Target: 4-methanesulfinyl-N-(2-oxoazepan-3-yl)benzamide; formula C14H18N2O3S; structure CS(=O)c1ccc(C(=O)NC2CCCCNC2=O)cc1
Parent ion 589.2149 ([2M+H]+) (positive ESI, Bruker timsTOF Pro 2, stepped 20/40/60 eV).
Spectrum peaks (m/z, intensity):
+++, > 30 %: 295.111 [C14H19N2O3S+] | ++, 5–30 %: 166.033 [C8H8NOS+], 167.014, 167.024
